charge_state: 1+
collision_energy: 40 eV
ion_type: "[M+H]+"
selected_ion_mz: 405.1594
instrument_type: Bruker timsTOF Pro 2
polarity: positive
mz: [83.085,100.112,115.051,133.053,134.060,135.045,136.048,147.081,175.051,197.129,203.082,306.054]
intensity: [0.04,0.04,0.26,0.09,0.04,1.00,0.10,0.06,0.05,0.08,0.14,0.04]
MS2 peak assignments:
306.054 C13H12N3O4S+, 197.129 C10H17N2O2+, 175.051 C9H7N2O2+, 115.051 C4H7N2O2+, 100.112 C6H14N+
Which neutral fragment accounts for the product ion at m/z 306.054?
C6H13N
What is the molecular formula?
C19H24N4O4S
Structural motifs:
amide, methoxy, urea, thioether, benzene ring
Identify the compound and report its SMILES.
COc1ccc(-c2nnc(SC(C)C(=O)NC(=O)NC3CCCCC3)o2)cc1
